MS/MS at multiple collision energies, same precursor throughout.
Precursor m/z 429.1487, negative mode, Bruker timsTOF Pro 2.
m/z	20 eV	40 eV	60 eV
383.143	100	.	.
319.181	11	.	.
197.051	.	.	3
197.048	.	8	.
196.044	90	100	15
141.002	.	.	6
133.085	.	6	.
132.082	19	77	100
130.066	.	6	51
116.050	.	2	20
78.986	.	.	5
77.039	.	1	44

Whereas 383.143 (C21H23N2O3S-) is the most intense fragment under gentle conditions, 132.082 (C9H10N-) prevails under harsh ones.
1. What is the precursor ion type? [M+HCOO]-
2. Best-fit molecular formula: C21H24N2O3S
3. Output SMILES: O=C(NC(Cc1ccccc1)C1CC1)N1CCS(=O)(=O)c2ccccc2C1
